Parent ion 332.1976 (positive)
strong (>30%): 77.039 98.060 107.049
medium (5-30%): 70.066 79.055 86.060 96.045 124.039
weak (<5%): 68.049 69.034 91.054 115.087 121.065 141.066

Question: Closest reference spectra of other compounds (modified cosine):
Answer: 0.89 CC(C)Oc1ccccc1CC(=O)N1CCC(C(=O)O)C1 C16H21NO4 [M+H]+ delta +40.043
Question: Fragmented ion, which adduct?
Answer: [M+H]+
Question: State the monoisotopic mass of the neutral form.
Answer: 331.1896
Question: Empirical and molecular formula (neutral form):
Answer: C18H25N3O3
Question: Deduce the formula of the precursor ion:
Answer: C18H26N3O3+
Question: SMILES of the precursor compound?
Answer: NC(=O)C1CCN(C(=O)NCc2ccccc2OC2CCCC2)C1
Question: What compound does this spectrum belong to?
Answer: N1-{[2-(cyclopentyloxy)phenyl]methyl}pyrrolidine-1,3-dicarboxamide
Question: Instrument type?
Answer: Bruker timsTOF Pro 2
Question: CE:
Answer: 60 eV
Question: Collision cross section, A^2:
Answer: 182.0
